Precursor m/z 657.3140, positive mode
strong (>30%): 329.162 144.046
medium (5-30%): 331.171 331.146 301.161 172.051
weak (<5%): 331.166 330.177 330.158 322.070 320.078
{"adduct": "[2M+H]+", "neutral_mass": "328.1535", "formula": "C17H20N4O3", "fragments": "329.162 C17H21N4O3+, 172.051 C9H6N3O+, 144.046 C9H6NO+", "smiles": "O=C(O)CCC1CCCN(C(=O)c2ccc(-n3ccnn3)cc2)C1", "name": "3-{1-[4-(1H-1,2,3-triazol-1-yl)benzoyl]piperidin-3-yl}propanoic acid", "instrument": "Bruker timsTOF Pro 2", "collision_energy": "40 eV", "ccs": "240.9"}
